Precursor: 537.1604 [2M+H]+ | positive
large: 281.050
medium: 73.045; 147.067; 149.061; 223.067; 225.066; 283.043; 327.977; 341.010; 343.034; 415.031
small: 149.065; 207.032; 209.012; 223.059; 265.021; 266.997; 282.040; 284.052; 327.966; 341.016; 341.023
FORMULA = C13H16O4S
GROUPS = ester, sulfone, methoxy, benzene ring
SMILES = COC(=O)C1(S(=O)(=O)c2ccc(C)cc2)CCC1
INSTRUMENT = Bruker timsTOF Pro 2
COLLISION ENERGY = 40 eV
CCS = 217.2
